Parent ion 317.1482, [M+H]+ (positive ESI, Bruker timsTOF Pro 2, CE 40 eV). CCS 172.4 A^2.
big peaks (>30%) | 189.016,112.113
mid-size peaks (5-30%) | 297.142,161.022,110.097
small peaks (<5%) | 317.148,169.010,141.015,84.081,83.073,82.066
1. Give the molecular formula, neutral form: C15H19F3N2O2
2. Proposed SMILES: CN1CCC(CNC(=O)c2cc(O)ccc2C(F)(F)F)CC1
3. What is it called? 5-hydroxy-N-[(1-methylpiperidin-4-yl)methyl]-2-(trifluoromethyl)benzamide
